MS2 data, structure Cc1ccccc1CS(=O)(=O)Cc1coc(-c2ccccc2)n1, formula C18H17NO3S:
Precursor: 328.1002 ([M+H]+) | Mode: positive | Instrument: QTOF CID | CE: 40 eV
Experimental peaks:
77.039 6 C6H5+
79.055 5 C6H7+
103.055 17 C8H7+
105.034 4
105.070 100 C8H9+
130.065 3 C9H8N+
159.068 3 C10H9NO+
Collision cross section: 170.5
